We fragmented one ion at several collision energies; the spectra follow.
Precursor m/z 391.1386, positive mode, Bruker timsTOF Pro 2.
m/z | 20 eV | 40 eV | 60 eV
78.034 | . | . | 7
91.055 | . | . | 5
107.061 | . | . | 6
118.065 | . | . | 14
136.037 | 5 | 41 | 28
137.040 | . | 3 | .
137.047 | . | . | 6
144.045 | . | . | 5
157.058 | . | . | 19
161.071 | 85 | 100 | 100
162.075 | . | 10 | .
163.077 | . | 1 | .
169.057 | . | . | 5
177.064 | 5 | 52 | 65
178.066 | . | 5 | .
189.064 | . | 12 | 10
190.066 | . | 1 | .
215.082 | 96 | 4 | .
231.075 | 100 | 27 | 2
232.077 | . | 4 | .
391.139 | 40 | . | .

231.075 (C10H10F3N2O+) rules the low-energy spectrum, and 161.071 (C9H9N2O+) rules the high-energy one.
Q: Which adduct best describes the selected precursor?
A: [M+H]+
Q: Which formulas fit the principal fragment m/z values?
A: 231.075 C10H10F3N2O+, 215.082 C12H11N2O2+, 189.064 C8H8F3N2+, 177.064 C7H8F3N2+, 161.071 C9H9N2O+, 136.037 C5H5F3N+
Q: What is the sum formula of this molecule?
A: C19H17F3N4O2
Q: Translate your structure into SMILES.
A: Cc1cccc2c(=O)n(CCC(=O)N(CC(F)(F)F)c3ccccn3)cnc12
